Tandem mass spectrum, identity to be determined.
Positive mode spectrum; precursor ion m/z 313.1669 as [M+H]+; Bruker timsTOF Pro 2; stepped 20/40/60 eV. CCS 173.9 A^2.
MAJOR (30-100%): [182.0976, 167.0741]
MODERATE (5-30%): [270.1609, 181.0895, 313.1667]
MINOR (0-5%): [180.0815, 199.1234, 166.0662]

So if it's [M+H]+, the molecule itself is 313.1669 - 1.0073 = 312.1596 Da.
Only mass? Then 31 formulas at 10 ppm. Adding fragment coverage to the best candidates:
C17H20N4O2 +3.2 ppm, 100%
C9H24N6O4S +5.3 ppm, 100%
C10H17FN10O +8.1 ppm, 100%
C22H20N2 -9.7 ppm, 93%
Fragment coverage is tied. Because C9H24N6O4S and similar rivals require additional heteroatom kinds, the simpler C17H20N4O2 is chosen (+3.2 ppm; RDBE 10).
Explaining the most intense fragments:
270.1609 C16H20N3O+, loss of isocyanic acid (CHNO)
182.0976 C13H12N+, loss of C4H9N3O2
181.0895 C13H11N+, loss of C4H10N3O2
180.0815 C13H10N+, loss of C4H11N3O2
167.0741 C12H9N+, loss of C5H12N3O2
Fragment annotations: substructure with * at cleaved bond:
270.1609 *NC(C)C(=O)NC(c1cccc(C)c1)c1ccccn1
182.0976 *C(c1cccc(C)c1)c1ccccn1
181.0895 *C(c1cccc(C)c1)c1ccccn1
180.0815 *C(c1cccc(C)c1)c1ccccn1
Structure: CC(NC(N)=O)C(=O)NC(c1cccc(C)c1)c1ccccn1 (C17H20N4O2).
